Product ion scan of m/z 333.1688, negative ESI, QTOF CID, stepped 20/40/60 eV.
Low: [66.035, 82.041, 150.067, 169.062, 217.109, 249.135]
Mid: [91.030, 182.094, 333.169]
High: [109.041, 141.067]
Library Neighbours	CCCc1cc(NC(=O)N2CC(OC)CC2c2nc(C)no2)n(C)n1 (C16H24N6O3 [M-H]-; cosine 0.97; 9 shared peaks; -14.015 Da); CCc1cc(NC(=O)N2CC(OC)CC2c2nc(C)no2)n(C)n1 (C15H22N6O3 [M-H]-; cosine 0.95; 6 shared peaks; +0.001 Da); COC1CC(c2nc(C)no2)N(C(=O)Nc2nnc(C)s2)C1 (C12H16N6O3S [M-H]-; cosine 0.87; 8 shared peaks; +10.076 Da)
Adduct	[M-H]-
Formula	C15H22N6O3
Fragments	182.094 C8H12N3O2-, 141.067 C6H9N2O2-, 109.041 C5H5N2O-
Smiles	COC1CC(c2nc(C)no2)N(C(=O)Nc2ccnn2C(C)C)C1
